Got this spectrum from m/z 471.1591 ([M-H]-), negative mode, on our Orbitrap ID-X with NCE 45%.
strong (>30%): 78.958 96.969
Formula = C22H30FO8P
Fragments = 96.969 H2O4P-, 78.958 O3P-
Class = Steroids and steroid derivatives / Pregnane steroids
Groups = ketone; alcohol; phosphate; steroid-type tetracycle
Smiles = CC1CC2C3CCC4=CC(=O)C=CC4(C)C3(F)C(O)CC2(C)C1(O)C(=O)COP(=O)(O)O
